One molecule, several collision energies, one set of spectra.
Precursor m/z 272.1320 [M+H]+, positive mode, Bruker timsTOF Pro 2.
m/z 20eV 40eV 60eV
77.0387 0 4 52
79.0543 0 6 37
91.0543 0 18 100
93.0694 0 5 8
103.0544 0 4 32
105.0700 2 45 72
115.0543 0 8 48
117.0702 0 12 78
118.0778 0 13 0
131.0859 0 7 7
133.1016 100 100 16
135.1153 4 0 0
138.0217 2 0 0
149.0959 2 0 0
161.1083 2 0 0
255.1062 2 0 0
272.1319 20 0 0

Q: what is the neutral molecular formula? C13H21NO3S
Structural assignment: Cc1cc(C)c(C)c(S(=O)(=O)NCC(C)O)c1C
